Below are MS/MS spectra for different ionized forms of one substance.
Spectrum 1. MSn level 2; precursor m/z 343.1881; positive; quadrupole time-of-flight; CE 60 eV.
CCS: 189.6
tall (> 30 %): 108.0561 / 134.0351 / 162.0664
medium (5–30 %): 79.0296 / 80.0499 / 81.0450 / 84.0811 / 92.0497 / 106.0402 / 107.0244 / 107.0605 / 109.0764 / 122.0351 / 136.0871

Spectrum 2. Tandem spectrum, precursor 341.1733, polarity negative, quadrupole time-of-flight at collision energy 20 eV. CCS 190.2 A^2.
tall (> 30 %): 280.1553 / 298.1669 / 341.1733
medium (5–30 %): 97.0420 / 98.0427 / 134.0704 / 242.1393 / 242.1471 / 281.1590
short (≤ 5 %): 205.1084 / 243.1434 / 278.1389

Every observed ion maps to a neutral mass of 342.1808 from 343.1881 as [M+H]+; 342.1806 from 341.1733 as [M-H]-.
Q: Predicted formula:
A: C17H22N6O2
Q: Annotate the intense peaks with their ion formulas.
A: from the [M-H]- precursor, 134.0704 C7H8N3-; 97.0420 C4H5N2O-
Q: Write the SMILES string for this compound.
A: c1(C2CC2)ncc(NC(=O)NC2(c3noc(CC)n3)CCCC2)cn1
